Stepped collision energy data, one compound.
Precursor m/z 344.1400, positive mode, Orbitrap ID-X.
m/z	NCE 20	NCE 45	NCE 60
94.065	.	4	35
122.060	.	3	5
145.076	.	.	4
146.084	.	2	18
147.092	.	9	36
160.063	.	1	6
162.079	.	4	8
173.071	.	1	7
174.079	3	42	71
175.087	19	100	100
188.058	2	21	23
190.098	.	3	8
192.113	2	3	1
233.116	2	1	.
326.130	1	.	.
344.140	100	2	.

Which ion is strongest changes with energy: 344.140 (C18H19FN3O3+) at the low end, 175.087 (C10H11N2O+) at the high end.
1. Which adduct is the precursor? [M+H]+
2. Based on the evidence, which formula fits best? C18H18FN3O3
3. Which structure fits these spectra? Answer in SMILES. c1cc(F)ccc1OCC(=O)NCCc1nc(-c2ccco2)cn1C
